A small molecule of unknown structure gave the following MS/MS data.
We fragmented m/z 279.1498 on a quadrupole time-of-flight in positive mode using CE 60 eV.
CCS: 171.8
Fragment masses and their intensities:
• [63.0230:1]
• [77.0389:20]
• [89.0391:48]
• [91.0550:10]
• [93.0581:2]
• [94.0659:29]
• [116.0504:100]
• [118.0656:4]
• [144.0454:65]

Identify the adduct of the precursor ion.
[M+H]+
Neutral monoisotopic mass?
278.1419
Assign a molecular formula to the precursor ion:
C18H19N2O+
Write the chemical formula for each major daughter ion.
144.0454 C9H6NO+, 118.0656 C8H8N+, 116.0504 C8H6N+, 94.0659 C6H8N+, 91.0550 C7H7+, 77.0389 C6H5+
Looking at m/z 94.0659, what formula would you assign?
C6H8N+
Mass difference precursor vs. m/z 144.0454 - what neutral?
C9H13N
Diagnostic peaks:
91.0550 = benzyl/tropylium; 77.0389 = phenyl
Elemental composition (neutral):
C18H18N2O
In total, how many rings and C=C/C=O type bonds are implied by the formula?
11
Substructures:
amide; benzene ring; indole
Structure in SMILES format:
CC(C)c1ccc(NC(=O)c2c[nH]c3ccccc23)cc1
